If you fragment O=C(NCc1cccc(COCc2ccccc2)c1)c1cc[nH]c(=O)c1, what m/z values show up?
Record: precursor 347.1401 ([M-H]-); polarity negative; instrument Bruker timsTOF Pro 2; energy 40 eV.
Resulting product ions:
masses = [91.0552,94.0299,144.0457,160.0401,240.0904,241.0983,255.0786,347.1392]
heights = [5,100,2,3,7,9,23,12]
assignment = ["C7H7-","C5H4NO-","C9H6NO-","C9H6NO2-","C14H12N2O2-","C14H13N2O2-","C14H11N2O3-","C21H19N2O3-"]
CCS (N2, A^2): 186.5
